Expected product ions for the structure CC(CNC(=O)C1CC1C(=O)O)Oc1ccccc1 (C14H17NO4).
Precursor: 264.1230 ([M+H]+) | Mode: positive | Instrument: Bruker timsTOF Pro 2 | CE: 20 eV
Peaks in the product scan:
152.0708|100(C8H10NO2+)  170.0814|54(C8H12NO3+)  113.0235|16(C5H5O3+)  246.1107|13(C14H16NO3+)  124.0391|7(C6H6NO2+)  135.0815|6(C9H11O+)  152.1063|3(C9H14NO+)  264.1229|3(C14H18NO4+)
Collision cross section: 162.1
